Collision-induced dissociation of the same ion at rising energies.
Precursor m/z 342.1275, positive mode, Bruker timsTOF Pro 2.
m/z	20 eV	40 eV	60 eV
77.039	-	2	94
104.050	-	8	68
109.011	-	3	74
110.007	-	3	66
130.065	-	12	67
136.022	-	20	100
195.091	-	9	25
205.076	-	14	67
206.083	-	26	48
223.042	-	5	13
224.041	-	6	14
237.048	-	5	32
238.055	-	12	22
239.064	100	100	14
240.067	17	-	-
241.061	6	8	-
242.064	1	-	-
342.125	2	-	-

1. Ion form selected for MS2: [M+H]+
2. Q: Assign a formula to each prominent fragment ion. 239.064 C14H11N2S+, 238.055 C14H10N2S+, 237.048 C14H9N2S+, 224.041 C13H8N2S+, 77.039 C6H5+
3. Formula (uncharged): C18H19N3O2S
4. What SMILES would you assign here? OC1CN(Cc2cn(-c3ccccc3)nc2-c2cccs2)CC1O
